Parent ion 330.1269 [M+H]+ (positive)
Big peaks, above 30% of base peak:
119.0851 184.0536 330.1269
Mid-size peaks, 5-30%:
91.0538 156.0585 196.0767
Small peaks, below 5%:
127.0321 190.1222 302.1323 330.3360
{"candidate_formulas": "C17H19N3O2S (-0.5 ppm), C15H21FNO4P (+1.2 ppm), C13H22ClF2NO4 (-2.8 ppm); 26 CHNOPSFCl formulas within 5 ppm", "formula": "C17H19N3O2S", "precursor_ion": "C17H20N3O2S+", "fragments": "190.1222 C12H16NO+; 184.0536 C7H10N3OS+; 156.0585 C6H10N3S+; 119.0851 C9H11+; 91.0538 C7H7+", "rdbe": "10", "smiles": "CCC(C(=O)N1CCN(c2nccs2)C(=O)C1)c1ccccc1", "instrument": "Orbitrap ID-X", "collision_energy": "20% (normalized)"}
